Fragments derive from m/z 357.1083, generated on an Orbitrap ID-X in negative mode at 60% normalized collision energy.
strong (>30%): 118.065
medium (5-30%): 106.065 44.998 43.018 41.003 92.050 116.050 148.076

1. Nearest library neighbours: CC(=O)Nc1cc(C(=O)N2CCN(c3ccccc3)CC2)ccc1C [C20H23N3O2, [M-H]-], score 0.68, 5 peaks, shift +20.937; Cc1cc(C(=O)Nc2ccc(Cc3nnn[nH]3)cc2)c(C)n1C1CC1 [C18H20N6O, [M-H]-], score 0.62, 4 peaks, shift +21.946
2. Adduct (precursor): [M+HCOO]-
3. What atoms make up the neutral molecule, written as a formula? C17H16N2O4
4. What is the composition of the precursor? C18H17N2O6-
5. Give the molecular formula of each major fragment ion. 118.065 C8H8N-, 106.065 C7H8N-, 44.998 CHO2-, 43.018 C2H3O-, 41.003 C2HO-
6. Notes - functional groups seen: carbamate, benzene ring
7. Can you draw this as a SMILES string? O=C(Nc1ccccc1)OCC1CN(c2ccccc2)C(=O)O1
8. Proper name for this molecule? (2-oxo-3-phenyl-1,3-oxazolidin-5-yl)methyl phenylcarbamate
